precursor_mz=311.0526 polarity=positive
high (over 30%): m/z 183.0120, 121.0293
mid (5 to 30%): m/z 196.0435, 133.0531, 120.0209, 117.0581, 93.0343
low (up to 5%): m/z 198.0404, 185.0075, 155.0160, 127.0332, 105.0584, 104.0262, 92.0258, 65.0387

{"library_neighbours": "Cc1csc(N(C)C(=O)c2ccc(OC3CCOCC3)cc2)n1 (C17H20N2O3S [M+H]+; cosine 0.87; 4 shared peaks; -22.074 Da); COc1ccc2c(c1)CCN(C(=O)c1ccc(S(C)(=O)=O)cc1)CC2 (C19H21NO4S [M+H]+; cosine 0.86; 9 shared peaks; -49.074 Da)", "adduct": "[M+H]+", "candidate_formulas": "C13H14N2O3S2 (+2.4 ppm), C16H5F3N4 (-4.2 ppm), C10H18ClF3OS2 (+4.4 ppm), C7H17Cl2FN4O2S (+6.4 ppm), C7H14ClF3N4O2S (-8.0 ppm); 82 CHNOPSFCl formulas within 10 ppm", "formula": "C13H14N2O3S2", "precursor_ion": "C13H15N2O3S2+", "smiles": "Cc1csc(N(C)C(=O)c2ccc(S(C)(=O)=O)cc2)n1", "name": "4-methanesulfonyl-N-methyl-N-(4-methyl-1,3-thiazol-2-yl)benzamide", "instrument": "Bruker timsTOF Pro 2", "collision_energy": "40 eV", "ccs": "173.6"}
